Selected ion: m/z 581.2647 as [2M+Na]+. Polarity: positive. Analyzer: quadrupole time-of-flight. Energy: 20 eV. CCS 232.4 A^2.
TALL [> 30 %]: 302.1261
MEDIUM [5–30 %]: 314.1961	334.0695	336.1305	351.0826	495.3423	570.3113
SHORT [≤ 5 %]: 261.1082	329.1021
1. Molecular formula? C17H17N3O
2. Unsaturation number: 11
